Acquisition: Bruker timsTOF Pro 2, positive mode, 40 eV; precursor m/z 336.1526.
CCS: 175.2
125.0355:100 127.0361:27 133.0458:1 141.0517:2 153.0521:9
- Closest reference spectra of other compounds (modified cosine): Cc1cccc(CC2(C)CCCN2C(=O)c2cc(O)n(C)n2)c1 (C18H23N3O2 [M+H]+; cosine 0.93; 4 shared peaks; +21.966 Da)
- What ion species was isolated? [M+H]+
- Candidate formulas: C8H21F3N7O2P (+2.0 ppm), C17H19F2N3O2 (+2.4 ppm), C14H23ClF5N (+4.2 ppm), C22H19F2N (-9.6 ppm); 45 CHNOPSFCl formulas within 10 ppm
- Formula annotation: C17H19F2N3O2
- Formula, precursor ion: C17H20F2N3O2+
- Report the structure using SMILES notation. Cn1nc(C(=O)NCC2(c3c(F)cccc3F)CCCC2)cc1O
